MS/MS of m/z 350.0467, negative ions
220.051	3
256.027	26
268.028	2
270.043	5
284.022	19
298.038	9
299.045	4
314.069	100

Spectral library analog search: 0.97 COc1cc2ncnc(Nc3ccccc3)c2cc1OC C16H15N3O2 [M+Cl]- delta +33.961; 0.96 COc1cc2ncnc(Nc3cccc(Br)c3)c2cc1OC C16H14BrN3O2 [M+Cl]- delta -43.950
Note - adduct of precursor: [M+Cl]-
Formulas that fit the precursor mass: C16H14ClN3O2 (-0.5 ppm), C8H16Cl2FN7O (-1.4 ppm), C13H18Cl2F3N (+1.5 ppm), C11H15Cl2N7 (+2.2 ppm); 24 CHNOPSFCl formulas within 5 ppm
Molecular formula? C16H14ClN3O2
Predicted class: Organoheterocyclic compounds > Diazanaphthalenes > Benzodiazines
In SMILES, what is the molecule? COc1cc2ncnc(Nc3cccc(Cl)c3)c2cc1OC
Name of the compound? Tyrphostin
Which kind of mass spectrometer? Orbitrap ID-X
Energy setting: NCE 15/20/60 merged
